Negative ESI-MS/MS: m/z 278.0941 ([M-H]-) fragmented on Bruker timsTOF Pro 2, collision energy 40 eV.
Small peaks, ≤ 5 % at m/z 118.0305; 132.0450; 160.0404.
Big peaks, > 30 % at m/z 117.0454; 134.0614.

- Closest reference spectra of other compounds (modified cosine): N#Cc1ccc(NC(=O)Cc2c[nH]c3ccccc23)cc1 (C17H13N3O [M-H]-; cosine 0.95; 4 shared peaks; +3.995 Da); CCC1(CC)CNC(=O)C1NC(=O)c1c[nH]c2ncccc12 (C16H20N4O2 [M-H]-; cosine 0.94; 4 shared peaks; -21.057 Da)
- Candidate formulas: C11H16F3N3S (-1.2 ppm), C10H19Cl2N5 (-1.3 ppm), C16H13N3O2 (+2.1 ppm), C15H18ClNO2 (-4.4 ppm), C12H19ClFNO3 (-8.5 ppm); 24 CHNOPSFCl formulas within 10 ppm
- What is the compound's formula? C16H13N3O2
- Exercise: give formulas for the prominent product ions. 134.0614 C8H8NO-, 132.0450 C8H6NO-, 117.0454 C7H5N2-
- Functional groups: amide, benzene ring, pyridine, pyrazole
- Resolved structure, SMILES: O=C(Nc1cccc2c1CCO2)c1cnn2ccccc12
